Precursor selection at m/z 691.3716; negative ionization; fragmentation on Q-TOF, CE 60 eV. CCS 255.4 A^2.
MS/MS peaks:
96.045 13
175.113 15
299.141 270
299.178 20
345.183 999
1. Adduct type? [2M-H]-
2. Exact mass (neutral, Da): 346.1893
3. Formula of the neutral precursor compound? C19H26N2O4
4. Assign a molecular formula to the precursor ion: C38H51N4O8-
5. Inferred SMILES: Cc1ccccc1C1(CNC(=O)C2CCC(C(=O)O)N2)CCOCC1
